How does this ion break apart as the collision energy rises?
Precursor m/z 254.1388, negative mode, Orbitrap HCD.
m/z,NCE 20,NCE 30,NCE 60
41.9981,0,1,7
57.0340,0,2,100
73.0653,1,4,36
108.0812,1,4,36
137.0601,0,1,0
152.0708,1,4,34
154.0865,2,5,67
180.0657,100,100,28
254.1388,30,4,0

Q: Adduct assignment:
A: [M-H]-
Q: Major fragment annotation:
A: 154.0865 C8H12NO2-; 152.0708 C8H10NO2-; 108.0812 C7H10N-; 73.0653 C4H9O-; 57.0340 C3H5O-
Q: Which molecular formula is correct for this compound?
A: C13H21NO4
Q: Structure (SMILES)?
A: CC(C)(C)OC(=O)N1CCC2(CC2)CC1C(=O)O
